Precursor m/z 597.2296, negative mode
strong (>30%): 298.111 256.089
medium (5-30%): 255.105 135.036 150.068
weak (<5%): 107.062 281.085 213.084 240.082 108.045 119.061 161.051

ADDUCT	[2M-H]-
NEUTRAL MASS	299.1182
FORMULA	C15H14FN5O
FRAGMENTS	298.111 C15H13FN5O-; 256.089 C14H11FN3O-; 255.105 C14H12FN4-; 150.068 C7H8N3O-; 135.036 C7H4FN2-
NAME	2-[3-(2-amino-6-hydroxypyrimidin-4-yl)pyrrolidin-1-yl]-5-fluorobenzonitrile
SMILES	N#Cc1cc(F)ccc1N1CCC(c2cc(O)nc(N)n2)C1
INSTRUMENT	Bruker timsTOF Pro 2
COLLISION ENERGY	60 eV
CCS	263.4
